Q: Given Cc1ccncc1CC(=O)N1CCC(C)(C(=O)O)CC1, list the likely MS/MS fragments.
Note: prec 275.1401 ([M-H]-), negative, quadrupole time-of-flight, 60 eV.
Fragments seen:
        MZ  Rel. Int.
=====================
    80.051          3
   104.051          4
   106.066        100
   115.043          2
   116.047          2
   116.051          2
   131.037         17
   132.047         31
   140.049          2
   142.087         38
Collision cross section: 171.9
